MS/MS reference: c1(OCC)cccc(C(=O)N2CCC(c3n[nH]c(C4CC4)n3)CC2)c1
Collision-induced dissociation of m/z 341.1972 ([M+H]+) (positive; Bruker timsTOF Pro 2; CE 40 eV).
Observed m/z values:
Abundant, > 30 % at m/z 149.0601 [C9H9O2+].
Less abundant, 5–30 % at m/z 121.0286 [C7H5O2+] / 121.0653 [C8H9O+].
Low abundance, ≤ 5 % at m/z 77.0383 [C6H5+] / 91.0533 [C7H7+] / 93.0332 [C6H5O+].
CCS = 185.4
